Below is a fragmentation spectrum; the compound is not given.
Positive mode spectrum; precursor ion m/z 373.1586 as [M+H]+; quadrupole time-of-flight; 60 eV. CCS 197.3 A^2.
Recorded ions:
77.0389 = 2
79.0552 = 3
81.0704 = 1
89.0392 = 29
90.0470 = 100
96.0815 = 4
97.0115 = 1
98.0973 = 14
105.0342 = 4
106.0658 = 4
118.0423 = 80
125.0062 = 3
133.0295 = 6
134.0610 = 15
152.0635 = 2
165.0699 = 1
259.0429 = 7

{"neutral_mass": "372.1508", "precursor_ion": "C20H25N2O3S+", "fragments": "134.0610 C8H8NO+; 118.0423 C8H6O+; 98.0973 C6H12N+; 90.0470 C7H6+; 89.0392 C7H5+", "diagnostic_ions": "105.0342 = benzoyl", "formula": "C20H24N2O3S", "rdbe": "10", "groups": "amide; sulfone; secondary amine; benzene ring; piperidine", "smiles": "c1cccc(S(=O)(=O)Cc2cccc(C(=O)NC3CCNC(C)C3)c2)c1"}
